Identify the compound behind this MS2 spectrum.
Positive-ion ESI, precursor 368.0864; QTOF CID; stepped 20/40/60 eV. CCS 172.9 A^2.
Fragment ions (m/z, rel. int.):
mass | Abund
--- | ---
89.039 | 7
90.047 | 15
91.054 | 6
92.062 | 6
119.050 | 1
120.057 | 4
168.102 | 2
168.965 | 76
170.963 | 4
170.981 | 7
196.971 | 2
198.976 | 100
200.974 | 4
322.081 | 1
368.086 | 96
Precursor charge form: [M+H]+
Neutral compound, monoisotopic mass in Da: 367.0783
Give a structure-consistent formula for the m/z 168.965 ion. C7H6Br+
Diagnostic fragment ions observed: 91.054 = benzyl/tropylium
Molecular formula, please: C17H22BrNO3
Identify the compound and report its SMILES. COc1ccc(Br)cc1CN1C(C(=O)O)CC2CCCCC21
Identify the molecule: 1-[(5-bromo-2-methoxyphenyl)methyl]-octahydro-1H-indole-2-carboxylic acid
